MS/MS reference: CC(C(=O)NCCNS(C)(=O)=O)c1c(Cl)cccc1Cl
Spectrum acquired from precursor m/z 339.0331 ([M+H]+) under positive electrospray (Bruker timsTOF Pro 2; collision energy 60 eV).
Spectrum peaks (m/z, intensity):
74.0151,3 C6H2+
75.0229,10 C6H3+
101.0389,80 C8H5+
102.0466,98 C8H6+
122.0273,4 C3H8NO2S+
129.0451,7
137.0155,100 C8H6Cl+
172.9923,40 C8H7Cl2+
